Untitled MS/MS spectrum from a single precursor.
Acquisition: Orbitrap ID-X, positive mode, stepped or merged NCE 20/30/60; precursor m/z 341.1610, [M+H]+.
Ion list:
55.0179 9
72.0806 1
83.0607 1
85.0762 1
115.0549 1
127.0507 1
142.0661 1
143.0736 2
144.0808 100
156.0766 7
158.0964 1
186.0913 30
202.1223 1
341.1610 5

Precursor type [M+H]+; M(neutral) = 341.1610 - 1.0073 = 340.1537 Da.
We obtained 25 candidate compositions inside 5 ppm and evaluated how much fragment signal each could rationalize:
C18H20N4O3 +0.5 ppm, 100%
C15H21FN4O4 -2.8 ppm, 100%
C12H21N8O2P +3.6 ppm, 100%
Tied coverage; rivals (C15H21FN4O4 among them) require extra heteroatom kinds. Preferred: C18H20N4O3, +0.5 ppm, RDBE 11.
Fragment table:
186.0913 C12H12NO+, loss of C6H9N3O2
156.0766 C6H10N3O2+, loss of C12H11NO
144.0808 C10H10N+, loss of C8H11N3O3
55.0179 C3H3O+, loss of C15H18N4O2
Assign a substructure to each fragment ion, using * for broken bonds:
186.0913 *C(=O)CCc1c[nH]c2ccc(C)cc12
156.0766 *N1CCN2C(=O)NC(=O)C2C1
144.0808 *Cc1c[nH]c2ccc(C)cc12
55.0179 *CCC(*)=O
All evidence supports C18H20N4O3 with the connectivity Cc1ccc2[nH]cc(CCC(=O)N3CCN4C(=O)NC(=O)C4C3)c2c1.
